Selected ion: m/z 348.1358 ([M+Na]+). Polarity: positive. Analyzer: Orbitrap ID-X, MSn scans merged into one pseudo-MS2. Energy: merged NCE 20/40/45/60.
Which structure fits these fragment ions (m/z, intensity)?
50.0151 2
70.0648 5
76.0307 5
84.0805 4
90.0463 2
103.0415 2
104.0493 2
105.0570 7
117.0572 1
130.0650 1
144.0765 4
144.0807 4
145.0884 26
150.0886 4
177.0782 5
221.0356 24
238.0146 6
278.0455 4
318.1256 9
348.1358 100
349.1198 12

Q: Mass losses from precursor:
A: CH2O (formaldehyde) to 318.1256
Q: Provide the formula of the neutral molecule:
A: C15H23N3O3S
Q: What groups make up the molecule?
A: methoxy, urea, piperidine, thiazole
Q: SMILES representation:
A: COC(C)c1nc(CNC(=O)N2CCC3(CCO3)CC2)cs1
